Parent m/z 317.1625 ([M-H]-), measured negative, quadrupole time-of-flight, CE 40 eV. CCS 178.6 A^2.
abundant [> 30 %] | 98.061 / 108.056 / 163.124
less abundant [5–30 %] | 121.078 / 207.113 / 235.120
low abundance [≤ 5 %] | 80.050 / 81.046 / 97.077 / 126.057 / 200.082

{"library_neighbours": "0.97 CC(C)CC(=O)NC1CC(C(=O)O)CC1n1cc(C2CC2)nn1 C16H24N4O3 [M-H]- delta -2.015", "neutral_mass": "318.1692", "formula": "C16H22N4O3", "precursor_ion": "C16H21N4O3-", "fragments": "235.120 C11H15N4O2-, 108.056 C5H6N3-, 98.061 C5H8NO-", "smiles": "O=C(CC1CC1)NC1CC(C(=O)O)CC1n1cc(C2CC2)nn1"}
